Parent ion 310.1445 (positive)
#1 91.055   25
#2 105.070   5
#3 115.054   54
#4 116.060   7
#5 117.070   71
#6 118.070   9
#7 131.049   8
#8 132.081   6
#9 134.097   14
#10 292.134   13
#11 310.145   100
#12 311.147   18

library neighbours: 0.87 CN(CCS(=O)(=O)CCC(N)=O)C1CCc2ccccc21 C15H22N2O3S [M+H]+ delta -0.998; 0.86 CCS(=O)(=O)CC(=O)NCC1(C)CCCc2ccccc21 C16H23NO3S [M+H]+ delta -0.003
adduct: [M+H]+
candidate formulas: C11H21ClFN5O2 (+1.4 ppm), C19H19NO3 (+2.4 ppm), C14H25F2NS2 (-7.8 ppm); 30 CHNOPSFCl formulas within 10 ppm
formula: C19H19NO3
precursor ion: C19H20NO3+
fragments: 292.134 C19H18NO2+, 134.097 C9H12N+, 132.081 C9H10N+, 131.049 C9H7O+, 117.070 C9H9+, 115.054 C9H7+, 105.070 C8H9+, 91.055 C7H7+
diagnostic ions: 91.055 = benzyl/tropylium
groups: carboxylic acid; amide; benzene ring
smiles: CC1c2ccccc2CN1C(=O)CCc1ccc(C(=O)O)cc1
instrument: Bruker timsTOF Pro 2
collision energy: stepped 20/40/60 eV
ccs: 176.3
